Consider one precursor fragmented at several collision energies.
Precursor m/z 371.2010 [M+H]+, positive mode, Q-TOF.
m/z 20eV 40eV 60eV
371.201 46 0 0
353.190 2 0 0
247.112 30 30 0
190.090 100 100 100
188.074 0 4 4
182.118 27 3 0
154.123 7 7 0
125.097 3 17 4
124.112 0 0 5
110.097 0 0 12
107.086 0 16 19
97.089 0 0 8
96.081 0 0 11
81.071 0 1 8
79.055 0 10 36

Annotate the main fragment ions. 190.090 C8H16NO2S+, 182.118 C10H16NO2+, 125.097 C8H13O+, 110.097 C7H12N+, 107.086 C8H11+, 96.081 C6H10N+, 79.055 C6H7+. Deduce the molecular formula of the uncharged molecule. C18H30N2O4S. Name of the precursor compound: 3-cyclopentyl-N-(2-{2,2-dioxo-2lambda6-thia-7-azaspiro[4.5]decan-7-yl}-2-oxoethyl)propanamide. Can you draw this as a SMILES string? C1CC2(CCCN(C(=O)CNC(=O)CCC3CCCC3)C2)CS1(=O)=O.
